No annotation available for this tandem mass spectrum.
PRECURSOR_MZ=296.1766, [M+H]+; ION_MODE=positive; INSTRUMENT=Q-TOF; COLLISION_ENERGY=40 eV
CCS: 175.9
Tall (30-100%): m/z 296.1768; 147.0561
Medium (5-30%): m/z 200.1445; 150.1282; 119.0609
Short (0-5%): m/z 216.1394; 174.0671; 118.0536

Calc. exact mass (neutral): 295.1685. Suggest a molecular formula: C18H21N3O. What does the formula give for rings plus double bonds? 10. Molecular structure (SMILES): CC12CN(C(=O)c3ccc4nccn4c3)CC1C1CCC2C1.
